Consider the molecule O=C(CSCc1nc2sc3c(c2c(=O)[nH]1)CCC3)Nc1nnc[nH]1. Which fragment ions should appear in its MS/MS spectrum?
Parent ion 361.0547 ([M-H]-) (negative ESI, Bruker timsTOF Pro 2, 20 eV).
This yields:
ProductMz | rel. int. | label
83.037 | 28 | C2H3N4-
109.016 | 2 | C3HN4O-
125.047 | 27 | C4H5N4O-
127.009 | 2 | C3H3N4S-
155.003 | 75 | C4H3N4OS-
156.011 | 17 | 
205.045 | 26 | C10H9N2OS-
235.001 | 100 | C10H7N2OS2-
277.011 | 13 | C12H9N2O2S2-
327.068 | 93 | 
361.056 | 53 | C14H13N6O2S2-
